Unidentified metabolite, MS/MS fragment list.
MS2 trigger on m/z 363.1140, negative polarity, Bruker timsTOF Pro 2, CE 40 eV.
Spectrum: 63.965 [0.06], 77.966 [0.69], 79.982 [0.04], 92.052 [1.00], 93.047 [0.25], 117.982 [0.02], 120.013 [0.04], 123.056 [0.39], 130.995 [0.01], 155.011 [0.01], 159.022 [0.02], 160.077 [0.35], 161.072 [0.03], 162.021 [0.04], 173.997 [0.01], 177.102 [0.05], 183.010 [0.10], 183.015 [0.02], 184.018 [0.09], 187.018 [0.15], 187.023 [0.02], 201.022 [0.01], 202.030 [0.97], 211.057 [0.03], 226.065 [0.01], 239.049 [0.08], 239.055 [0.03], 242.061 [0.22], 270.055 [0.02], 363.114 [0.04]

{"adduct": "[M-H]-", "neutral_mass": "364.1205", "precursor_ion": "C16H19N4O4S-", "fragments": "242.061 C9H12N3O3S-, 187.018 C6H7N2O3S-, 184.018 C6H6N3O2S-, 160.077 C10H10NO-, 123.056 C6H7N2O-, 93.047 C5H5N2-, 92.052 C6H6N-, 77.966 NO2S-", "formula": "C16H20N4O4S", "rdbe": "9", "groups": "amide, sulfonamide, benzene ring, pyrazole", "smiles": "c1ccc(NC(=O)C(C)(C)NS(=O)(=O)c2cnn3c2OCCC3)cc1"}
